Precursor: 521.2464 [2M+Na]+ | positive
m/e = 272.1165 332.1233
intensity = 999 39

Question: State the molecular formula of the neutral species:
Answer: C13H16FN3O
Question: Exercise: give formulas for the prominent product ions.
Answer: 272.1165 C13H16FN3NaO+
Question: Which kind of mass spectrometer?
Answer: Bruker timsTOF Pro 2
Question: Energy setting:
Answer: 20/40/60 eV combined
Question: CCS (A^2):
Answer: 280.5
